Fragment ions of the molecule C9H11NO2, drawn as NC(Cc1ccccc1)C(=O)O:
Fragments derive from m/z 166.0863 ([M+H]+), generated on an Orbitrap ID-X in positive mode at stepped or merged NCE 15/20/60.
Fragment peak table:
strong (>30%): 120.0807 103.0541
medium (5-30%): 95.0490 166.0865 91.0541 79.0541 93.0698
weak (<5%): 131.0491 77.0385
